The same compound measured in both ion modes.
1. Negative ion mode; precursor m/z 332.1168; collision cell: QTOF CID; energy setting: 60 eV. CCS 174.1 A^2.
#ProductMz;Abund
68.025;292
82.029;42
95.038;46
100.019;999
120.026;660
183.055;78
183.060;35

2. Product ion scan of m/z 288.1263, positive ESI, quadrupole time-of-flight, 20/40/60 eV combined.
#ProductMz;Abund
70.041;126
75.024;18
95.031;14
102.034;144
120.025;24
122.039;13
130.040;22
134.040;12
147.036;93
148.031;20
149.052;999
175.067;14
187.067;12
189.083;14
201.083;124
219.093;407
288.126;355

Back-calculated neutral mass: 287.1186 from 332.1168 as [M+HCOO]-; 287.1190 from 288.1263 as [M+H]+.
Molecular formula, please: C14H14FN5O
Interpreted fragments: from the [M+H]+ precursor, 219.093 C12H12FN2O+; 201.083 C12H10FN2+; 149.052 C8H6FN2+; 102.034 C7H4N+; 70.041 C2H4N3+
Translate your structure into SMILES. N#Cc1ccc(N2CCC(O)(Cn3ccnn3)C2)c(F)c1
